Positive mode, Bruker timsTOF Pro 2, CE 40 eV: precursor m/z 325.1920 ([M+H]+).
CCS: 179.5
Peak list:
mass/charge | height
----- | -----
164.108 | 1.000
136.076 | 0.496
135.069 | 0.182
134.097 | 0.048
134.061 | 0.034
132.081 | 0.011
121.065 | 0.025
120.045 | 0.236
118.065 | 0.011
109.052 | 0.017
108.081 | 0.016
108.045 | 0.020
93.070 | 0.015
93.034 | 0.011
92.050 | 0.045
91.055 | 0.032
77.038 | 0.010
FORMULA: C20H24N2O2
SMILES: CCOc1ccccc1NC(C)C(=O)N1CCc2ccccc2C1
